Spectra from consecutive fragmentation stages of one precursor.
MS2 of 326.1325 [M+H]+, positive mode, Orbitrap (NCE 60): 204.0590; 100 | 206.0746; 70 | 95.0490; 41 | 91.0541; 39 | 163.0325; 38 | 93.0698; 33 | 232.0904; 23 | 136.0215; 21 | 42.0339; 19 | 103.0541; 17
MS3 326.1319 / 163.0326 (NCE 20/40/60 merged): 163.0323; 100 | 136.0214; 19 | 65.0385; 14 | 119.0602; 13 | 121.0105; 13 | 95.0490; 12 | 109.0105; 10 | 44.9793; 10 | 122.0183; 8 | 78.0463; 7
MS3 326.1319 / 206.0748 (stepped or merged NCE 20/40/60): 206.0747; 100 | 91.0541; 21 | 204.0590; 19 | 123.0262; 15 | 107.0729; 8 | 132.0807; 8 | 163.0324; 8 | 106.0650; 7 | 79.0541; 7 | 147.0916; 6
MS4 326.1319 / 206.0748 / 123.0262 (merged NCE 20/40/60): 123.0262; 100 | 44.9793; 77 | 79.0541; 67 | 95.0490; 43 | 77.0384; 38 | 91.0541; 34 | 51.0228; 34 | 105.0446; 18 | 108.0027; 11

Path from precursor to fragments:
C18H20N3OS+, minus C8H8O gives C10H12N3S+, minus C3H5N3 gives C7H7S+
Formula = C18H19N3OS
Smiles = c1(OCCSc2nnc(C)n2-c2cccc(C)c2)ccccc1
